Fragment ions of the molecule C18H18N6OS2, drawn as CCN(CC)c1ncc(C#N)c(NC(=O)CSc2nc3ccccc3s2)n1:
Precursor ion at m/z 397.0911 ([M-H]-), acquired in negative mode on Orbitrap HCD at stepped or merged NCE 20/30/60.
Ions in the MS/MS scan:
57.976	2	CNS-
92.026	6
134.007	28	C7H4NS-
149.017	8
150.001	2
162.079	18	C7H8N5-
165.979	100	C7H4NS2-
177.978	4	C8H4NS2-
179.040	2
190.109	28	C9H12N5-
205.973	15	C9H4NOS2-
207.070	6	C9H11N4S-
221.086	4	C10H13N4S-
295.078	3
323.108	26
397.090	16	C18H17N6OS2-
